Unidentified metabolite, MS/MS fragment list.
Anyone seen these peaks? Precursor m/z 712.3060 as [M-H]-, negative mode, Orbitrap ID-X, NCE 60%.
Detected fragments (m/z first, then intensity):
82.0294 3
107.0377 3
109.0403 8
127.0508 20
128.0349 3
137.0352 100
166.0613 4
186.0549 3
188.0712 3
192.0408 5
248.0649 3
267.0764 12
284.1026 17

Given [M-H]-, one obtains M = 712.3060 + 1.0073 = 713.3133 Da.
The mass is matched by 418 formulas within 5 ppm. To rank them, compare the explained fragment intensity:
C32H43N9O10 0.0 ppm, 100%
C32H48F5N3O7S -0.1 ppm, 100%
C35H45ClF5N5O3 +0.2 ppm, 100%
C30H45F2N9O7S +0.3 ppm, 100%
C34H46F3N3O10 -0.4 ppm, 100%
Fragment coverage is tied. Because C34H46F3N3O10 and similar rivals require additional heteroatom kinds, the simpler C32H43N9O10 is chosen (0.0 ppm; RDBE 16).
Assigned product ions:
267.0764 C15H11N2O3-, loss of C17H31N7O7
192.0408 C8H6N3O3-, loss of C24H36N6O7
137.0352 C6H5N2O2-, loss of C26H37N7O8
128.0349 C5H6NO3-, loss of C27H36N8O7
127.0508 C5H7N2O2-, loss of C27H35N7O8
109.0403 C5H5N2O-, loss of C27H37N7O9
82.0294 C4H4NO-, loss of C28H38N8O9
The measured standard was RETF (C32H43N9O10), SMILES CC(=O)NC(CCCN=C(N)N)C(=O)NC(CCC(=O)O)C(=O)NC(C(=O)NC(Cc1ccccc1)C(=O)Nc1ccc([N+](=O)[O-])cc1)C(C)O.
Stereochemistry: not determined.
